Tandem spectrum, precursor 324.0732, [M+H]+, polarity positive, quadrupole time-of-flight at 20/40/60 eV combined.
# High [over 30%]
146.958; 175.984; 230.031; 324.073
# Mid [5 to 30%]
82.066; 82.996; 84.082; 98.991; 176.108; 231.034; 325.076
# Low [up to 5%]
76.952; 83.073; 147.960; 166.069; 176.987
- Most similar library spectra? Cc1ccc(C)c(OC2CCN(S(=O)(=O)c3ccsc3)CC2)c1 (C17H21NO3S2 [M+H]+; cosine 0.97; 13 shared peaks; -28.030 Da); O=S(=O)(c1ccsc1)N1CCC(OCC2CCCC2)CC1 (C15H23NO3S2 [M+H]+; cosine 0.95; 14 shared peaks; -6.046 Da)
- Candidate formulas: C15H15ClFN3S (0.0 ppm), C15H17NO3S2 (+2.9 ppm), C12H16ClF2N3OS (-3.5 ppm), C9H14ClN5O6 (+8.2 ppm); 73 CHNOPSFCl formulas within 10 ppm
- Neutral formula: C15H17NO3S2
- Give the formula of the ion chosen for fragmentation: C15H18NO3S2+
- What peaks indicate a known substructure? 84.082 = tetrahydropyridinium (piperidine type)
- Any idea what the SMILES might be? O=S(=O)(c1ccsc1)N1CCC(Oc2ccccc2)CC1
